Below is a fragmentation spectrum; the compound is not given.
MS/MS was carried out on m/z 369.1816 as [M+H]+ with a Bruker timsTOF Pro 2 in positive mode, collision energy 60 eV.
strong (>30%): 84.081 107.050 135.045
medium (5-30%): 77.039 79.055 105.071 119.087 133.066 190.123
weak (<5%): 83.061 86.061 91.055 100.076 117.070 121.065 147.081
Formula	C21H24N2O4
Smiles	CC1CN(C(C)C(=O)NCc2ccc(C(=O)O)cc2)Cc2ccccc2O1
Name	4-{[2-(2-methyl-2,3,4,5-tetrahydro-1,4-benzoxazepin-4-yl)propanamido]methyl}benzoic acid
